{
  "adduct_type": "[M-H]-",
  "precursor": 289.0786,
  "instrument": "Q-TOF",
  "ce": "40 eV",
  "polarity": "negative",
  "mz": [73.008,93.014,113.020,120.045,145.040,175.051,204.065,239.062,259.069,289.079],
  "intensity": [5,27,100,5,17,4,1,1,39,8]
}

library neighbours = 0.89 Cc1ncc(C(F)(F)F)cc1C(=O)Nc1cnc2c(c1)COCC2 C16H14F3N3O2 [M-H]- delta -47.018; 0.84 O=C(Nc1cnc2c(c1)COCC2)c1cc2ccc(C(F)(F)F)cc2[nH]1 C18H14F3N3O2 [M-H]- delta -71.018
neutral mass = 290.0867
candidate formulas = C15H12F2N2O2 (-2.8 ppm), C10H15F5N2S (-6.0 ppm), C14H17ClF2O2 (-9.1 ppm); 47 CHNOPSFCl formulas within 10 ppm
formula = C15H12F2N2O2
fragments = 259.069 C14H9F2N2O-; 145.040 C8H5N2O-; 120.045 C7H6NO-; 113.020 C6H3F2-; 93.014 C6H2F-
groups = amide; benzene ring; pyridine; aryl fluoride
smiles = O=C(Nc1cnc2c(c1)COCC2)c1ccc(F)c(F)c1
